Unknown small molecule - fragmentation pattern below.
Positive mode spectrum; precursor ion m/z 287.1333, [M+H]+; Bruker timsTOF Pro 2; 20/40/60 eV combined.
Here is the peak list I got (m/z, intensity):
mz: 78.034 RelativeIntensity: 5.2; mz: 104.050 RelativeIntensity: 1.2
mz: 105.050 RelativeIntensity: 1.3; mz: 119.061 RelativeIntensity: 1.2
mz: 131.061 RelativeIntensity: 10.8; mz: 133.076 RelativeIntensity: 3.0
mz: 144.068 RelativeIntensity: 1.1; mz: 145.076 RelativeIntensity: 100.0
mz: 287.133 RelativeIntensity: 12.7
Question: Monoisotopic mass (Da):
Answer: 286.1252
Question: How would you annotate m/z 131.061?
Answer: C8H7N2+
Question: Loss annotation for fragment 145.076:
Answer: C6H10N2S
Question: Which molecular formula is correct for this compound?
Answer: C15H18N4S
Question: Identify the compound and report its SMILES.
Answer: CCCc1cnc(NCc2c(C)nc3ccccn23)s1
